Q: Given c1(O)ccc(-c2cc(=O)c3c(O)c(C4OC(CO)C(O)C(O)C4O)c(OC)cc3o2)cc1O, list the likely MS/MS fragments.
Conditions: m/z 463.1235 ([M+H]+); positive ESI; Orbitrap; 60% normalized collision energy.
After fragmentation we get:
{"mz": [121.0280,161.0230,179.0337,219.0652,257.0435,283.0602,285.0759,297.0755,300.0627,301.0716,313.0707,323.0555,324.0628,325.0704,327.0859,338.0782,339.0860,343.0811,353.1015,379.0817],
 "rel": [0.05,0.05,0.10,0.05,0.05,0.61,0.05,0.05,0.10,0.05,1.00,0.06,0.20,0.10,0.04,0.08,0.41,0.28,0.12,0.05],
 "annotation": ["","C9H5O3+","","C12H11O4+","C14H9O5+","C16H11O5+","C16H13O5+","C17H13O5+","C16H12O6+","C16H13O6+","C17H13O6+","C18H11O6+","C18H12O6+","C18H13O6+","C18H15O6+","C19H14O6+","C19H15O6+","C18H15O7+","","C21H15O7+"]}
